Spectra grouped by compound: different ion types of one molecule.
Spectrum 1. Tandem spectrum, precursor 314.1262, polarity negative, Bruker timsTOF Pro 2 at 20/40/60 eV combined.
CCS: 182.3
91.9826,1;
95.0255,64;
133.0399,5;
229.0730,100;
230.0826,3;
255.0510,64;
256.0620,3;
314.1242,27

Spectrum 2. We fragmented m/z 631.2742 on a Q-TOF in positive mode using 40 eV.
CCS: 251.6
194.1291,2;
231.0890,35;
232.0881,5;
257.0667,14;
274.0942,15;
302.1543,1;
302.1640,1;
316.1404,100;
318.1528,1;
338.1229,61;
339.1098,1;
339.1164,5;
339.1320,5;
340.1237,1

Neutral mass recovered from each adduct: 315.1335 from 314.1262 as [M-H]-; 315.1335 from 631.2742 as [2M+H]+.
Question: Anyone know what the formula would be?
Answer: C15H17N5O3
Question: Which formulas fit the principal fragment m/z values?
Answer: from the [2M+H]+ precursor, 316.1404 C15H18N5O3+, 274.0942 C12H12N5O3+, 257.0667 C12H9N4O3+, 231.0890 C11H11N4O2+
Question: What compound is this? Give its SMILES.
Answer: c1(=O)ccc(C(=O)Nc2cccc(NC(=O)NC(C)C)c2)n[nH]1
